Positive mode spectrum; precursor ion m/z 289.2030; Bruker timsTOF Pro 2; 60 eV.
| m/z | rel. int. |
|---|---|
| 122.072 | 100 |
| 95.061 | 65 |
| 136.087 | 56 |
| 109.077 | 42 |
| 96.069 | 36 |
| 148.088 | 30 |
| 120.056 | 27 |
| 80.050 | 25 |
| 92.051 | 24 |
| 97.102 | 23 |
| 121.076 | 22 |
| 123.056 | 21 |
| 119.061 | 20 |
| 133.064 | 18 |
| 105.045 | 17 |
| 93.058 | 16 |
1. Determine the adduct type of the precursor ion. [M+H]+
2. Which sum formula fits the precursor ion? C16H25N4O+
3. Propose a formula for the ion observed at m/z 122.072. C6H8N3+
4. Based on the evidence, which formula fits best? C16H24N4O
5. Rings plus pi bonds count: 7
6. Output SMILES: Cc1c(-c2cc(CNC3CCCC3(C)C)on2)cnn1C
